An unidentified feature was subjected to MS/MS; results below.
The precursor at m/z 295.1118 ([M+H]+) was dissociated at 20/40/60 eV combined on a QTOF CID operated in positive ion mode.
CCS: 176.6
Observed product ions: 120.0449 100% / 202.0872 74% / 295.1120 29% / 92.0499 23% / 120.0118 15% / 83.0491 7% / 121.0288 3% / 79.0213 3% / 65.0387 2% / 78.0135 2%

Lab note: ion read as [M+H]+, so M = 295.1118 - 1.0073 = 294.1045 Da.
formula_candidates=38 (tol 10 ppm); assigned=C14H18N2O3S; error=+2.4 ppm; rdbe=7
Sub-formulas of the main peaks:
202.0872 C12H12NO2+, loss of C2H7NOS
120.0449 C7H6NO+, loss of C7H13NO2S
120.0118 C3H6NO2S+, loss of C11H13NO
92.0499 C6H6N+, loss of C8H13NO3S
83.0491 C5H7O+, loss of C9H12N2O2S
Likely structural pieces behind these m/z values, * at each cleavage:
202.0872 *C(=O)c1ccc(NC(=O)C2CC2C)cc1
120.0118 *C(=O)N=S(C)(C)=O
92.0499 *Nc1ccc(*)cc1
83.0491 *C(=O)C1CC1C
Formula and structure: C14H18N2O3S; CC1CC1C(=O)Nc1ccc(C(=O)N=S(C)(C)=O)cc1
